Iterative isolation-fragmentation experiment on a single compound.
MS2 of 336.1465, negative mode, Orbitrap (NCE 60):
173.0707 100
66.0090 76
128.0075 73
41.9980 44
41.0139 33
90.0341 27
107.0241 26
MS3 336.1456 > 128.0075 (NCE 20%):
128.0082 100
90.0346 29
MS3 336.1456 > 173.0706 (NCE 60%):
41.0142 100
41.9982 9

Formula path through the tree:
C18H18N5O2- -(C10H11O2)-> C8H7N5-
Q: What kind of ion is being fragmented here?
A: [M-H]-
Q: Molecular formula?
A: C18H19N5O2
Q: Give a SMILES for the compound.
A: Cc1ccc(C(=O)N2CC(Oc3cc(C)nc4ncnn34)C2)c(C)c1
